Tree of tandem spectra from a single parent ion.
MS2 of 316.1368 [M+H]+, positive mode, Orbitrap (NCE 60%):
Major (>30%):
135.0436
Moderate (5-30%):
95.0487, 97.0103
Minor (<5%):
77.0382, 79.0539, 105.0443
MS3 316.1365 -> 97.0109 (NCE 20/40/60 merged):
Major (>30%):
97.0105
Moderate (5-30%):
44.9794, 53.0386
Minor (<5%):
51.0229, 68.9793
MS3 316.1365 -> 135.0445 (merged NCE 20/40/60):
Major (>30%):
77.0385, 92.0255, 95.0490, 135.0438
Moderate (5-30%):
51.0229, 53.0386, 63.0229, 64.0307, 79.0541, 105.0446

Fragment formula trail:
C18H22NO2S+ -(C13H17NO2)-> C5H5S+
C18H22NO2S+ -(C10H15NS)-> C8H7O2+
MolecularFormula: C18H21NO2S. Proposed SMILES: COc1ccccc1C(=O)NCC1(c2ccsc2)CCCC1.
